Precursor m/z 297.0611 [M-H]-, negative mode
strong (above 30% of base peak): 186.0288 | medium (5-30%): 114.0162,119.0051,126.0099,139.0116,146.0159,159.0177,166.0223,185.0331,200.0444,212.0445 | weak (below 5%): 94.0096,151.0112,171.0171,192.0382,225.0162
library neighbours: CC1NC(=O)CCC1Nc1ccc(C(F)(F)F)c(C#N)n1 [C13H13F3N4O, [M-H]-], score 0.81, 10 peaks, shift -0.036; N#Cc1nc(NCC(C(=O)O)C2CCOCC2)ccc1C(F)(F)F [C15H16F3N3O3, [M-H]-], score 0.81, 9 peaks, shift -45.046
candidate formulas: C14H13ClF2N2O (-0.2 ppm), C8H15ClN4O6 (+1.2 ppm), C12H9F3N4O2 (+2.1 ppm), C7H16ClN6O3P (-8.8 ppm); 53 CHNOPSFCl formulas within 10 ppm
formula: C12H9F3N4O2
fragments: 212.0445 C9H5F3N3-, 186.0288 C7H3F3N3-, 185.0331 C8H4F3N2-
smiles: CN1C(=O)CC(Nc2ccc(C(F)(F)F)c(C#N)n2)C1=O
instrument: Bruker timsTOF Pro 2
collision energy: 40 eV
ccs: 159.9
